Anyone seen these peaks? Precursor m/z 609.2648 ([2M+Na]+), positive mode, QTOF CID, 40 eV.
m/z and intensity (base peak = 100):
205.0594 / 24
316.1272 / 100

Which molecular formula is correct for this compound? C14H19N3O4. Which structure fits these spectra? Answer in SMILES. O=C(O)C1CCCCN1C(=O)CCc1nc(C2CC2)no1. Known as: (2R)-1-[3-(3-cyclopropyl-1,2,4-oxadiazol-5-yl)propanoyl]piperidine-2-carboxylic acid.
